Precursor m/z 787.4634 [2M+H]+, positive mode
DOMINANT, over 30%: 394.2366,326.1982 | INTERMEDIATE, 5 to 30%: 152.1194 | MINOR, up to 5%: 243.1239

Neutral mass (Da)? 393.2277. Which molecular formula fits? C21H27N7O. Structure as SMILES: CC(C)(C)c1cc(NC(=O)N2CCCC2Cn2ccnc2)n(-c2ccccn2)n1. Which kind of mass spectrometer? Bruker timsTOF Pro 2. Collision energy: 40 eV. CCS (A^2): 270.8.
